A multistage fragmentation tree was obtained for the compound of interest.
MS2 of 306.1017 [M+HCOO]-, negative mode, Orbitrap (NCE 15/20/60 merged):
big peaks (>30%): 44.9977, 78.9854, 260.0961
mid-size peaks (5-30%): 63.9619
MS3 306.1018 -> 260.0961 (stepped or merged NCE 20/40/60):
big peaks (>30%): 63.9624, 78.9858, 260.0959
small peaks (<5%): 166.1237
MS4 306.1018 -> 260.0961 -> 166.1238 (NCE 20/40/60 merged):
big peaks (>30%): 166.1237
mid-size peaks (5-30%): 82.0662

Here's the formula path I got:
C12H20NO6S- -(CH2O2)-> C11H18NO4S- -(CH2O3S)-> C10H16NO-
1. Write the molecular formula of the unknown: C11H19NO4S
2. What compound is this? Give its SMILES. CS(=O)(=O)CC1(C(=O)NC2CCCC2)COC1
